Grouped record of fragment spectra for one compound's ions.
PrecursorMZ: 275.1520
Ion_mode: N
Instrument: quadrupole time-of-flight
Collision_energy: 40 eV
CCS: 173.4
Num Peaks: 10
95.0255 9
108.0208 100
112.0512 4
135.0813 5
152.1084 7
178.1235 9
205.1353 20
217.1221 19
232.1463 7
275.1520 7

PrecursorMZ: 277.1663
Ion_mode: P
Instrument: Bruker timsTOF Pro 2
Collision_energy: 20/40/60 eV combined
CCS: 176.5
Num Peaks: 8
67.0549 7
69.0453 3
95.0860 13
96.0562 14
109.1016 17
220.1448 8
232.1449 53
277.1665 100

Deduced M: 276.1593 from 275.1520 as [M-H]-; 276.1590 from 277.1663 as [M+H]+.
Formula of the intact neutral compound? C14H20N4O2
Fragment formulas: from the [M-H]- precursor, 232.1463 C13H18N3O-; 152.1084 C9H14NO-; 135.0813 C9H11O-; 108.0208 C4H2N3O-; 95.0255 C4H3N2O-
Structure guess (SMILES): NC(=O)Cn1cc(NC(=O)CC2CC3CCC2C3)cn1
